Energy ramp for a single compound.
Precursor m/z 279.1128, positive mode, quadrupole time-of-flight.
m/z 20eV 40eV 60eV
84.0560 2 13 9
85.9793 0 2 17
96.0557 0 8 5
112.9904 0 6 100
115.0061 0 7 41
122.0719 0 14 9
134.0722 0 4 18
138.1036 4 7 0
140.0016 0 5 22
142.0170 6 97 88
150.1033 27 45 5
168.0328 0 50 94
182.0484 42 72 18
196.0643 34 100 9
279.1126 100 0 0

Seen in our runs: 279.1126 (C12H16ClN6+) tops the low-energy scan, 112.9904 (C4H2ClN2+) tops the high-energy scan.
Question: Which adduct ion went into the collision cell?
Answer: [M+H]+
Question: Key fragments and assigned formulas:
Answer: 196.0643 C9H11ClN3+, 182.0484 C8H9ClN3+, 168.0328 C7H7ClN3+, 150.1033 C8H12N3+, 142.0170 C5H5ClN3+, 140.0016 C5H3ClN3+, 134.0722 C7H8N3+, 122.0719 C6H8N3+
Question: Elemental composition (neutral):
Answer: C12H15ClN6
Question: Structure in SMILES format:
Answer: Cc1nc(C2CCCCN2c2ncc(Cl)cn2)n[nH]1
